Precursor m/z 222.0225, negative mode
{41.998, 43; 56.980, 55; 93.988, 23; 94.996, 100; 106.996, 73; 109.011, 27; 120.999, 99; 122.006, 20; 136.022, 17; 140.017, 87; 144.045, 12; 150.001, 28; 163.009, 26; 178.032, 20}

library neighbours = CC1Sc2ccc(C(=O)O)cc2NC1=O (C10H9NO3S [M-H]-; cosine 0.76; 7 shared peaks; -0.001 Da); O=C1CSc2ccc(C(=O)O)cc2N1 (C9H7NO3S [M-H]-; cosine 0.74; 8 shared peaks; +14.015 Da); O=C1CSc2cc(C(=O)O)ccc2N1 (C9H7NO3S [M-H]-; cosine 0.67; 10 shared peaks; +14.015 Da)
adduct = [M-H]-
formula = C10H9NO3S
fragments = 140.017 C6H6NOS-; 120.999 C6H3NS-; 106.996 C6H3S-; 56.980 C2HS-; 41.998 CNO-
diagnostic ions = 41.998 = cyanate
groups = carboxylic acid; lactam; thioether; benzene ring
smiles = O=C1CCSc2ccc(C(=O)O)cc2N1
instrument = Orbitrap ID-X
collision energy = NCE 60
